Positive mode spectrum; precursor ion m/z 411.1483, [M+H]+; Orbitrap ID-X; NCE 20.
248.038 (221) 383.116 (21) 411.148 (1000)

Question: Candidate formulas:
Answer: C21H22N4O3S (-0.6 ppm), C13H24ClFN8O2S (-1.3 ppm), C22H15FN8 (+1.6 ppm), C18H20F2N4O5 (+2.1 ppm), C16H25F3N4OS2 (-2.8 ppm); 86 CHNOPSFCl formulas within 5 ppm
Question: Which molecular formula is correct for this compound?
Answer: C21H22N4O3S
Question: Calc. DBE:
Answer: 13
Question: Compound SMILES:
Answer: O=C(Nc1cccc(C(=O)N2CCN(c3ccccn3)CC2)c1)C1=CSCCO1
Question: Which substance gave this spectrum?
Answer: N-{3-[4-(PYRIDIN-2-YL)PIPERAZINE-1-CARBONYL]PHENYL}-5,6-DIHYDRO-1,4-OXATHIINE-2-CARBOXAMIDE
